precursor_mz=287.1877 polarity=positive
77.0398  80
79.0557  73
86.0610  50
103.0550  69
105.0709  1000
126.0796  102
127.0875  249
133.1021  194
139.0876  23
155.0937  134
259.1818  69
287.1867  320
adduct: [M+H]+
neutral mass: 286.1794
formula: C16H22N4O
diagnostic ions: 77.0398 = phenyl
smiles: Cc1cccc(CC(C)NC2COCC2n2ccnn2)c1
name: (3R,4S)-N-[1-(3-methylphenyl)propan-2-yl]-4-(1H-1,2,3-triazol-1-yl)oxolan-3-amine
instrument: Bruker timsTOF Pro 2
collision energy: stepped 20/40/60 eV
ccs: 164.7
